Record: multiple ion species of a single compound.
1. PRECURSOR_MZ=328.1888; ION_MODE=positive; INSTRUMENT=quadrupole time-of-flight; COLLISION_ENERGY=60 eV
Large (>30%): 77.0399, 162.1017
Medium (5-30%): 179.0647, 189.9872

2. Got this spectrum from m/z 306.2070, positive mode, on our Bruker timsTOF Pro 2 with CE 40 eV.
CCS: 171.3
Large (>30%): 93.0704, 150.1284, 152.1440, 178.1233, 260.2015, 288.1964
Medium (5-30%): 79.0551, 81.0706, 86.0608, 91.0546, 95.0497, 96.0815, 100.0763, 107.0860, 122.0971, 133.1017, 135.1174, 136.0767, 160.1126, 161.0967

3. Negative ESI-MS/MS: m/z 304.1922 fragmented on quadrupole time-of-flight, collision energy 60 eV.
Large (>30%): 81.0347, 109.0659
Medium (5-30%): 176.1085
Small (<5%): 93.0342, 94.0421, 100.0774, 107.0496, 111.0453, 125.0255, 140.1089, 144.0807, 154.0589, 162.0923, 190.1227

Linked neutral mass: 305.1996 from 328.1888 as [M+Na]+; 305.1997 from 306.2070 as [M+H]+; 305.1995 from 304.1922 as [M-H]-
1. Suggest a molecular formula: C18H27NO3
2. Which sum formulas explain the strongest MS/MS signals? from the [M-H]- precursor, 176.1085 C11H14NO-; 109.0659 C7H9O-; 81.0347 C5H5O-
3. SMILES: O=C(O)CC1(CC(=O)N2CCCC3(CC=CCC3)C2)CCC1
